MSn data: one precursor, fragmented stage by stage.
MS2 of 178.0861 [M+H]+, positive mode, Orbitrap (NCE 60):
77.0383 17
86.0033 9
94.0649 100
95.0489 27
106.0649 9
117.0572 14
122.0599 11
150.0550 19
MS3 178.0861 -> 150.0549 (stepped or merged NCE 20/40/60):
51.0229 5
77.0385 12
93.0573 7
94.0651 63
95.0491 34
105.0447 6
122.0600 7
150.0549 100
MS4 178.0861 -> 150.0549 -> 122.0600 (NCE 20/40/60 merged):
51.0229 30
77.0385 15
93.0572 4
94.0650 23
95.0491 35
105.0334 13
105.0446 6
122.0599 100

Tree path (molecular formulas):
C10H12NO2+ -(C2H4)-> C8H8NO2+ -(CO)-> C7H8NO+
So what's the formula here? C10H11NO2. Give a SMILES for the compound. c1ccc(C(=O)O)c2c1NCCC2. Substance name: 1,2,3,4-tetrahydroquinoline-5-carboxylic acid.
